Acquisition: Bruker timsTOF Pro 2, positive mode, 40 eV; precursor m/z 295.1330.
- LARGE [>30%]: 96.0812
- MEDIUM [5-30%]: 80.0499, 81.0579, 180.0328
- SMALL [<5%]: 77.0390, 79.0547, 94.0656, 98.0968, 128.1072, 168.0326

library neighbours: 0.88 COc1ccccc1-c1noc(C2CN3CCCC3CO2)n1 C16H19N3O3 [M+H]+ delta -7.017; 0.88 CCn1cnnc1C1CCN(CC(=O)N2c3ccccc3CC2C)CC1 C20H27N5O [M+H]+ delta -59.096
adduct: [M+H]+
candidate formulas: C14H19ClN4O (+3.3 ppm), C14H18F4O2 (+4.9 ppm), C9H19ClF4N4 (+7.8 ppm); 32 CHNOPSFCl formulas within 10 ppm
formula: C14H19ClN4O
smiles: COCC1(CNc2nc(C)c(C#N)cc2Cl)CCCN1
